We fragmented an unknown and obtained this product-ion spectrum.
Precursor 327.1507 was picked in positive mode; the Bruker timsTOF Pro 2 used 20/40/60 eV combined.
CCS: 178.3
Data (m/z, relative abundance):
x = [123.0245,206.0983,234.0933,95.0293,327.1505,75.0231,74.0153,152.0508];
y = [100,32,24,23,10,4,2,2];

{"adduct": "[M+H]+", "formula": "C19H19FN2O2", "smiles": "O=C(Nc1ccccc1)C1CCCN(C(=O)c2ccccc2F)C1", "name": "1-(2-fluorobenzoyl)-N-phenylpiperidine-3-carboxamide"}
